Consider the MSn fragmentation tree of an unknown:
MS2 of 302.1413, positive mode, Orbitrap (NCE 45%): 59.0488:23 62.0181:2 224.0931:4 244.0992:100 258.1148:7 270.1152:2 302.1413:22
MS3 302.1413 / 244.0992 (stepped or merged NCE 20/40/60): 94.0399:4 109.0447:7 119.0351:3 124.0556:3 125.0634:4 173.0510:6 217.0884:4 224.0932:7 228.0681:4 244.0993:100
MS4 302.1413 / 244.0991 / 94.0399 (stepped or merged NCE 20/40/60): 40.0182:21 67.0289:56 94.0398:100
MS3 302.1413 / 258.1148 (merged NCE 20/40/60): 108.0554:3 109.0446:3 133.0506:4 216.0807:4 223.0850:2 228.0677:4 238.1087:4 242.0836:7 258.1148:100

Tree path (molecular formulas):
C15H17FN5O+, minus C3H6O gives C12H11FN5+
C15H17FN5O+, minus C2H4O gives C13H13FN5+
adduct: [M+H]+
formula: C15H16FN5O
smiles: COCCn1cnc2c(Nc3cc(F)ccc3C)ncnc21
